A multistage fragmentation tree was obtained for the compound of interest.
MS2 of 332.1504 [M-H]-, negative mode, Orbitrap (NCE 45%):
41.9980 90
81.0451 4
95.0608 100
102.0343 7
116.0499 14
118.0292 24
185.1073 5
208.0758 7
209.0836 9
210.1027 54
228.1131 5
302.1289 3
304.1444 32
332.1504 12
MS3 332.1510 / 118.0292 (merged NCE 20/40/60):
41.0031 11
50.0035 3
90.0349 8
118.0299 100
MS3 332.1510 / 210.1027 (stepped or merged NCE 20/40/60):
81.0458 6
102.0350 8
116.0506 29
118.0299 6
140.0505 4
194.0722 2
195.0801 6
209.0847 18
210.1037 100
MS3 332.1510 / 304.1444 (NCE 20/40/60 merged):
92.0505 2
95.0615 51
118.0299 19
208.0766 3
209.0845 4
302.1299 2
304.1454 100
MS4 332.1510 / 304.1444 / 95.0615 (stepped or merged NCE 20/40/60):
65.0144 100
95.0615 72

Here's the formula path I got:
C19H18N5O-, minus C12H14N4 gives C7H4NO-
C19H18N5O-, minus C6H6N2O gives C13H12N3-
C19H18N5O-, minus N2 gives C19H18N3O-, minus C14H11NO gives C5H7N2-
Q: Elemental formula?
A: C19H19N5O
Q: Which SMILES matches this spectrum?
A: Cc1cc(C)nn1Cc1cccc(C(=O)NN=Cc2cccnc2)c1
